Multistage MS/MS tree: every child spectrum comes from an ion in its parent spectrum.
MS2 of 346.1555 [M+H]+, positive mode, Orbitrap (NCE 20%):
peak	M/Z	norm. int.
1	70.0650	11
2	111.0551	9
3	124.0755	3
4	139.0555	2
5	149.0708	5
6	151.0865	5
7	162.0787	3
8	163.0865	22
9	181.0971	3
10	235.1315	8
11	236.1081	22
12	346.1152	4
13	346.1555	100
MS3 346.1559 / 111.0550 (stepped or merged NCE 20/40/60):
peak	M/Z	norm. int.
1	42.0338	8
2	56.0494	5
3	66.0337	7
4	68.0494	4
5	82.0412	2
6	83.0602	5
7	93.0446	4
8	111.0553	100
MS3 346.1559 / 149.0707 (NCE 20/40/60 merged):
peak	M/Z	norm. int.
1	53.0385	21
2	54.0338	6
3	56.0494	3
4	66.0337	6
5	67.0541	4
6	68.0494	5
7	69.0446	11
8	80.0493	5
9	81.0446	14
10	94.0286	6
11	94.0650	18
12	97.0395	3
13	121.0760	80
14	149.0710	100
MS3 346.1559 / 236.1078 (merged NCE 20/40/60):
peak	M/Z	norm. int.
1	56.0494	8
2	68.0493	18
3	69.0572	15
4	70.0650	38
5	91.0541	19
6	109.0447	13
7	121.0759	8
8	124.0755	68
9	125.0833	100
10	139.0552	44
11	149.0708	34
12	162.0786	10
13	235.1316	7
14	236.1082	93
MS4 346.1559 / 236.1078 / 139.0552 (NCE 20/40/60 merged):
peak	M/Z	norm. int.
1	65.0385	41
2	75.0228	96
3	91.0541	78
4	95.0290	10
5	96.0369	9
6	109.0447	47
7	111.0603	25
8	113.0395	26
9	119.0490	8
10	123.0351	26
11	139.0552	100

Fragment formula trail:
C18H21FN3O3+, minus C13H14FNO2 gives C5H7N2O+
C18H21FN3O3+, minus C10H12FNO2 gives C8H9N2O+
C18H21FN3O3+, minus C5H6N2O gives C13H15FNO2+, minus C5H7NO gives C8H8FO+
Question: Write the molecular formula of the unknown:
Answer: C18H20FN3O3
Question: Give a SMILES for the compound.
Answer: Cc1ccc(=O)n(CC2CN(C(=O)C(C)Oc3ccccc3F)C2)n1
